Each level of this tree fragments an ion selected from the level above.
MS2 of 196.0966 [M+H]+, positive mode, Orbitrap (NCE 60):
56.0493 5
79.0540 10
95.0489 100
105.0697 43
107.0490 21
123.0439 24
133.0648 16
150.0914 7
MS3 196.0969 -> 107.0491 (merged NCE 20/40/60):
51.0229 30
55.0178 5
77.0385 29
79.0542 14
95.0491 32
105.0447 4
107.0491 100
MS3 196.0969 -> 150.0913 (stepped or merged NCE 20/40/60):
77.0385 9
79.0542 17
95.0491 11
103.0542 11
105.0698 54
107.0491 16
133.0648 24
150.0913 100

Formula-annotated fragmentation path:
C10H14NO3+ -(C3H7NO2)-> C7H7O+
C10H14NO3+ -(CH2O2)-> C9H12NO+
Question: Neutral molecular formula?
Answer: C10H13NO3
Question: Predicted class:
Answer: Phenylpropanoic acids
Question: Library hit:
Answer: Metyrosine
Question: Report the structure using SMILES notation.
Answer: CC(N)(Cc1ccc(O)cc1)C(=O)O
